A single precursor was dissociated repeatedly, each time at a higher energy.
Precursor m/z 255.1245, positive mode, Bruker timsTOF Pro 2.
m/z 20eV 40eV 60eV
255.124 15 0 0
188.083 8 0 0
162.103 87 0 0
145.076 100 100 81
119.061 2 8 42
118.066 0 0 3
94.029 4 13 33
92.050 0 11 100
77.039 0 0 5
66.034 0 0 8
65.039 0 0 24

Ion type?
[M+H]+
Key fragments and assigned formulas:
162.103 C9H12N3+; 145.076 C9H9N2+; 119.061 C7H7N2+; 94.029 C5H4NO+
Neutral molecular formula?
C14H14N4O
2D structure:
CC(NC(=O)c1ccc[nH]1)c1nc2ccccc2[nH]1
